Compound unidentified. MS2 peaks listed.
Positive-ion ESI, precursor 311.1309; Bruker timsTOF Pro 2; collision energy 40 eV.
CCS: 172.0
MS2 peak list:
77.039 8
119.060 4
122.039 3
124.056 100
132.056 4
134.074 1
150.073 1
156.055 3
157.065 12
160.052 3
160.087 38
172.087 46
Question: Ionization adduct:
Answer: [M+H]+
Question: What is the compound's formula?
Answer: C17H15FN4O
Question: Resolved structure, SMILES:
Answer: CN(c1ccc(C#N)cn1)C1CCN(c2ccccc2F)C1=O
